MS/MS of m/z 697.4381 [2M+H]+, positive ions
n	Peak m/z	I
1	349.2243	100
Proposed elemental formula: C18H28N4O3. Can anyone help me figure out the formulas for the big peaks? 349.2243 C18H29N4O3+. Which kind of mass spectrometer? Bruker timsTOF Pro 2. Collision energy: 20 eV. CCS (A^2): 263.3.
